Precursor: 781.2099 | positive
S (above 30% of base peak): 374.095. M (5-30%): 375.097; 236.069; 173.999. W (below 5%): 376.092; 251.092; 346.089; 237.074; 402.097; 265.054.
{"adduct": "[2M+Na]+", "formula": "C19H17N5O2S", "precursor_ion": "C38H34N10NaO4S2+", "groups": "amide, benzene ring, furan, thiophene", "smiles": "O=C(Cn1nnc(-c2cccs2)n1)N(Cc1ccccc1)Cc1ccco1", "name": "N-benzyl-N-[(furan-2-yl)methyl]-2-[5-(thiophen-2-yl)-2H-1,2,3,4-tetrazol-2-yl]acetamide", "instrument": "Bruker timsTOF Pro 2", "collision_energy": "60 eV", "ccs": "269.9"}
